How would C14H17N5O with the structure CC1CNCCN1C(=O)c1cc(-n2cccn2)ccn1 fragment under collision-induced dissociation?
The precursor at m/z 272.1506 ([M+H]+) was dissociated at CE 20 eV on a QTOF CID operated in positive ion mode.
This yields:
#m/z (Th),Int.,ion
272.1516,58,C14H18N5O+
254.1410,27,C14H16N5+
229.1088,36,C12H13N4O+
215.0936,100,C11H11N4O+
211.0986,3,C12H11N4+
172.0511,6,C9H6N3O+
171.0666,5,C9H7N4+
144.0561,8,C8H6N3+
CCS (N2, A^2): 162.4
